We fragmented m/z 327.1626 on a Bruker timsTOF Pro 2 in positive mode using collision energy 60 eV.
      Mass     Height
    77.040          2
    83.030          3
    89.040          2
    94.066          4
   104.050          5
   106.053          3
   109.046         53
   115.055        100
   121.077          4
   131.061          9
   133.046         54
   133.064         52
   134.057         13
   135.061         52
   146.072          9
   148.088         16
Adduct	[M+H]+
Candidate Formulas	C8H20F2N10S (-2.4 ppm), C18H19FN4O (+3.2 ppm), C12H21F3N4O3 (-3.8 ppm), C19H28Cl2 (-4.5 ppm), C17H23FO5 (+7.3 ppm); 40 CHNOPSFCl formulas within 10 ppm
Formula	C18H19FN4O
Fragments	135.061 C9H8F+, 133.046 C9H6F+, 109.046 C7H6F+
Rdbe	11
Smiles	Nc1ccc(C2CCCN2C(=O)C2(c3ccccc3F)CC2)nn1
